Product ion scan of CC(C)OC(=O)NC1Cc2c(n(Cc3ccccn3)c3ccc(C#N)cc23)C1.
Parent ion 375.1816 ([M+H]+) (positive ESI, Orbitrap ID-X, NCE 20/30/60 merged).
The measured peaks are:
≤ 5 % | 92.0492 [C6H6N+] 169.0761 [C11H9N2+] 193.0761 [C13H9N2+] 196.0872 [C12H10N3+] 267.0771 347.0702
5–30 % | 80.0492 [C5H6N+] 110.0598 [C6H8NO+] 155.0603 [C10H7N2+] 179.0606 [C12H7N2+] 197.0948 244.0876 [C16H10N3+] 246.1030 [C16H12N3+] 257.0954 333.1349 [C19H17N4O2+] 375.1818 [C22H23N4O2+]
> 30 % | 93.0571 [C6H7N+] 180.0683 [C12H8N2+] 272.1188 [C18H14N3+] 289.1455 [C18H17N4+]
